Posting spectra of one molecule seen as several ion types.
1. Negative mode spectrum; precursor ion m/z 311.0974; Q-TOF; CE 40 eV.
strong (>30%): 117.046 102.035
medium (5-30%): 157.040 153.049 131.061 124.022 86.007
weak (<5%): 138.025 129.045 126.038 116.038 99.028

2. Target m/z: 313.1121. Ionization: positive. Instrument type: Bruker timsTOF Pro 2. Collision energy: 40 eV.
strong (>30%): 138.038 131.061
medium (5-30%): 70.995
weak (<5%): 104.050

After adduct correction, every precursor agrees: 312.1047 from 311.0974 as [M-H]-; 312.1048 from 313.1121 as [M+H]+.
1. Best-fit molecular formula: C16H16N4OS
2. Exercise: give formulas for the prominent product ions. from the [M+H]+ precursor, 138.038 C7H8NS+; 131.061 C8H7N2+; 104.050 C7H6N+
3. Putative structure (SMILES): N#Cc1ccc(NCC(=O)NCc2csc(C3CC3)n2)cc1
